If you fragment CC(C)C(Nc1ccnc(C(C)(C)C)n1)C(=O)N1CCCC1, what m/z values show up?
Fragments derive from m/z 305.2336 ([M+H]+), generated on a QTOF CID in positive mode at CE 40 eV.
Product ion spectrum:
tall:
206.1659 [C12H20N3+]
medium:
191.1421
short:
305.2340 [C17H29N4O+]
Ion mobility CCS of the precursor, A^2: 181.4
